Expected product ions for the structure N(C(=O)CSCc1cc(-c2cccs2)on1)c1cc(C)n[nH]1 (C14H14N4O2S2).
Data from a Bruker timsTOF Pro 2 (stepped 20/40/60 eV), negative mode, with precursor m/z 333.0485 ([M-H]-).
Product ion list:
strong (>30%): 96.057 [C4H6N3-] 138.067 [C6H8N3O-]
medium (5-30%): 122.036 [C5H4N3O-] 150.002 [C7H4NOS-] 169.032 170.039 [C6H8N3OS-] 210.005 [C9H8NOS2-] 333.049 [C14H13N4O2S2-]
weak (<5%): 175.063 235.985 [C10H6NO2S2-]
